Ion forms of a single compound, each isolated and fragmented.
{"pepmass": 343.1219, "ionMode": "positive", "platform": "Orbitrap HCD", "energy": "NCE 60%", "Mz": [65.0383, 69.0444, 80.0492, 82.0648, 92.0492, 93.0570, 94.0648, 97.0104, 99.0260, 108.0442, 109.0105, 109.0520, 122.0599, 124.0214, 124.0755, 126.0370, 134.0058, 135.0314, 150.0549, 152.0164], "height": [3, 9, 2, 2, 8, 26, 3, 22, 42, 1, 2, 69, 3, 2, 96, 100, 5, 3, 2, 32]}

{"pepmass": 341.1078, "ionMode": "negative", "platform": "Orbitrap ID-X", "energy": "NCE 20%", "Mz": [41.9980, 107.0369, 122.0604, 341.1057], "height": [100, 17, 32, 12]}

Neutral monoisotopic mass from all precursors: 342.1146 from 343.1219 as [M+H]+; 342.1151 from 341.1078 as [M-H]-.
formula: C17H18N4O2S
fragments: from the [M+H]+ precursor, 152.0164 C7H6NOS+; 126.0370 C6H8NS+; 124.0755 C7H10NO+; 109.0520 C6H7NO+; 99.0260 C5H7S+
smiles: COc1ccccc1NC(=O)NCC(c1cccs1)n1cccn1
